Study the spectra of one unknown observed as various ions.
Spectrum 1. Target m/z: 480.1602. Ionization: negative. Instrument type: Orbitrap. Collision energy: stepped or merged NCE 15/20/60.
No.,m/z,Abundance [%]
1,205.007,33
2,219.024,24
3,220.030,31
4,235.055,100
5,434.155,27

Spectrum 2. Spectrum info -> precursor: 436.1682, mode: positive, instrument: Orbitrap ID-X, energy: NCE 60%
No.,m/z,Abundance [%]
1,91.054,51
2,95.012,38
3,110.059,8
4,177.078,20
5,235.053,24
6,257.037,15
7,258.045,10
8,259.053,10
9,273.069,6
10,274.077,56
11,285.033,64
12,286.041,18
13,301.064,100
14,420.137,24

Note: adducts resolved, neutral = 435.1620 from 480.1602 as [M+HCOO]-; 435.1609 from 436.1682 as [M+H]+.
- what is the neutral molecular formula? C24H25N3O3S
- Assign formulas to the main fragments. from the [M+H]+ precursor, 420.137 C23H22N3O3S+, 301.064 C15H13N2O3S+, 285.033 C14H9N2O3S+, 274.077 C14H14N2O2S+, 91.054 C7H7+
- Give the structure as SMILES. CCN(Cc1ccccc1)C(=O)Cc1csc2nc(-c3ccc(OC)c(OC)c3)cn12
